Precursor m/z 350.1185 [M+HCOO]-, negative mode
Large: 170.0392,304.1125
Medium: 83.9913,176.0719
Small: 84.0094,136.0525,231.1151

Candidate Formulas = C15H19N3O2S (+1.6 ppm), C12H20FN3O3S (-2.1 ppm), C13H21FNO4P (+3.5 ppm), C10H20ClN7S (+4.4 ppm), C10H19F4N3OS (+5.9 ppm); 39 CHNOPSFCl formulas within 10 ppm
Formula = C15H19N3O2S
Fragments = 304.1125 C15H18N3O2S-; 176.0719 C10H10NO2-; 170.0392 C6H8N3OS-; 83.9913 C3H2NS-
Groups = alcohol; urea; benzene ring; thiazole
Smiles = CC(NC(=O)NC(CO)Cc1ccccc1)c1nccs1
Instrument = Bruker timsTOF Pro 2
Collision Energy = 20/40/60 eV combined
Ccs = 184.8
